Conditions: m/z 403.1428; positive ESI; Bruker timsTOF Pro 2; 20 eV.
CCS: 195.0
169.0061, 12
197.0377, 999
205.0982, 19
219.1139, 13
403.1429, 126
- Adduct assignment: [M+H]+
- Neutral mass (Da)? 402.1346
- Formulas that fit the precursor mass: C14H20ClF5N6 (-0.7 ppm), C21H23ClN2O4 (+2.2 ppm), C10H21F3N10S2 (+2.8 ppm), C17H24F5O3P (-7.0 ppm); 160 CHNOPSFCl formulas within 10 ppm
- Which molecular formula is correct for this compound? C21H23ClN2O4
- Please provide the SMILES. C1CCOc2c(Cl)cc(CN3CC(C(=O)N(C)C)Oc4ccccc43)cc2O1
